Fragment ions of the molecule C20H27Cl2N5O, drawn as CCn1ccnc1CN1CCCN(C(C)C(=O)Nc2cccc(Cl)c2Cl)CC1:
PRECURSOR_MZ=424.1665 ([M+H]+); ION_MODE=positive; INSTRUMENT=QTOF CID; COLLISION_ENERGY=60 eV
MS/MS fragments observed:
70.0655 [16] = C4H8N+
81.0451 [41] = C4H5N2+
82.0654 [13] = C5H8N+
83.0608 [11] = C4H7N2+
84.0810 [14] = C5H10N+
86.0604 [5] = C4H8NO+
94.0656 [4] = C6H8N+
96.0815 [12] = C6H10N+
97.0764 [8] = C5H9N2+
109.0769 [100] = C6H9N2+
111.0921 [6] = C6H11N2+
112.1002 [62] = C6H12N2+
139.1235 [7] = C8H15N2+
173.9877 [7] = C7H6Cl2N+
188.0029 [9] = C8H8Cl2N+
CCS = 199.9
